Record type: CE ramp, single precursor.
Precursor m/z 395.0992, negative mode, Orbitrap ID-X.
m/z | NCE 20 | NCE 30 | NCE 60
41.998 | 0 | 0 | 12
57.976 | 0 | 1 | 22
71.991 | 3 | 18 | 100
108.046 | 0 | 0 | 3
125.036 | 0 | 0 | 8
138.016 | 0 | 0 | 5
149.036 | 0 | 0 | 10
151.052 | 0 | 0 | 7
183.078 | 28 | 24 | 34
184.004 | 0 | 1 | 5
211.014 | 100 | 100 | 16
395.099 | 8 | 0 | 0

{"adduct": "[M-H]-", "fragments": "211.014 C9H5F2N2S-; 183.078 C8H11N2O3-; 41.998 CNO-", "formula": "C17H18F2N4O3S", "smiles": "COC1CC(C(N)=O)N(CC(=O)Nc2nc(-c3ccc(F)c(F)c3)cs2)C1"}
